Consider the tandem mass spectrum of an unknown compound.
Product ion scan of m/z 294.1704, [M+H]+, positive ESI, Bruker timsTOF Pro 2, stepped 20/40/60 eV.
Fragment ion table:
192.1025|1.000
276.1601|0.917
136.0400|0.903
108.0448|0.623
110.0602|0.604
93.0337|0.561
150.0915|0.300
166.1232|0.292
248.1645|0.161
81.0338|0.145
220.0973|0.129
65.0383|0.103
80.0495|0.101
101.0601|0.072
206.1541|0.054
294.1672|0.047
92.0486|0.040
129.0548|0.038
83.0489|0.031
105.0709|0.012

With [M+H]+ as the ion type, we get M = 294.1704 - 1.0073 = 293.1631.
Of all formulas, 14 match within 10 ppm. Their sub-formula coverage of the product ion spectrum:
C9H23N7O2S -0.9 ppm, 51%
C16H23NO4 +1.4 ppm, 99%
C10H24N5O3P +4.9 ppm, 60%
C16H23NO4 was retained as the molecular formula: +1.4 ppm, RDBE 6, best fragment agreement.
Can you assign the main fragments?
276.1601 C16H22NO3+, loss of water (H2O)
192.1025 C11H14NO2+, loss of C5H10O2
150.0915 C9H12NO+, loss of C7H12O3
136.0400 C7H6NO2+, loss of C9H18O2
110.0602 C6H8NO+, loss of C10H16O3
108.0448 C6H6NO+, loss of C10H18O3
93.0337 C6H5O+, loss of C10H19NO3
Fragment-to-structure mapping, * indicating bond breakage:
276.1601 *C(=O)C(C)(C)CC(=O)Nc1cccc(OC(C)CC)c1
192.1025 *C(=O)Nc1cccc(OC(C)CC)c1
136.0400 *Oc1cccc(NC(*)=O)c1
110.0602 *Nc1cccc(O*)c1
Structure: C(=O)(O)C(C)(C)CC(=O)Nc1cccc(OC(C)CC)c1 (C16H23NO4).
